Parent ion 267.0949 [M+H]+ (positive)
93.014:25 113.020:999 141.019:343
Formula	C13H12F2N2O2
Fragments	113.020 C6H3F2+
Smiles	Cc1cc(CN(C)C(=O)c2cc(F)ccc2F)no1
Instrument	Bruker timsTOF Pro 2
Collision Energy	60 eV
Ccs	153.0
